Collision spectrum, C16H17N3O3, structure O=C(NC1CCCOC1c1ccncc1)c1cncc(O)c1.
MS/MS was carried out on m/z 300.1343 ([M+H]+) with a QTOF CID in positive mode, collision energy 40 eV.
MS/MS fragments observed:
106.065 0.05
134.061 1.00
162.092 0.54
Collision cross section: 173.8
